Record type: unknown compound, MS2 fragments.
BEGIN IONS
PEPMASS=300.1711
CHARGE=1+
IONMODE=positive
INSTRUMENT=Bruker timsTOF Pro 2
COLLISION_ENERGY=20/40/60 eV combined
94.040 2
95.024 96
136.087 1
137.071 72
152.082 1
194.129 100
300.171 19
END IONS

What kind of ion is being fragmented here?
[M+H]+
Chemical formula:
C17H21N3O2
Groups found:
amide; benzene ring; pyrazole
Connectivity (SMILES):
CC1CN(C(=O)c2ccn(C(C)C)n2)Cc2ccccc2O1
